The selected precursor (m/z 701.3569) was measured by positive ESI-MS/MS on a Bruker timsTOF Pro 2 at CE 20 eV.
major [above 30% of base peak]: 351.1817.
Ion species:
[2M+H]+
Neutral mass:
350.1743
Which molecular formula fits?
C20H22N4O2
